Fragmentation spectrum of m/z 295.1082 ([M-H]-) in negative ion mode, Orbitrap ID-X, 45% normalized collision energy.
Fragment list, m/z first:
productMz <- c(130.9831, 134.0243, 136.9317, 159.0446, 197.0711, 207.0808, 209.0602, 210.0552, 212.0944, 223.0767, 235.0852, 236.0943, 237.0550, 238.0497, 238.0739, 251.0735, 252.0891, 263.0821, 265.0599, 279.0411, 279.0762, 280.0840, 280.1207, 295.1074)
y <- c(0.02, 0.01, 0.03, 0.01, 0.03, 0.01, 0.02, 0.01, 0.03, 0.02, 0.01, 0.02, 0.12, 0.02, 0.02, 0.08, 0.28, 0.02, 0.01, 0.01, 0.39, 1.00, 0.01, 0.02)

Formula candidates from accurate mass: C14H20ClF3O (0.0 ppm), C13H20F3O2P (+0.6 ppm), C11H17N6O2P (+1.4 ppm), C17H16N2O3 (-2.1 ppm), C12H16F4N2O2 (+2.3 ppm); 17 CHNOPSFCl formulas within 5 ppm. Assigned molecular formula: C17H16N2O3. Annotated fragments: 280.0840 C16H12N2O3-; 279.0762 C16H11N2O3-; 252.0891 C15H12N2O2-. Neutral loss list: CH3 (a methyl radical) to 280.0840. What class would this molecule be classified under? Pyrazoles. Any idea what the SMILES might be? COc1ccc(-c2c(-c3ccc(O)cc3O)n[nH]c2C)cc1.
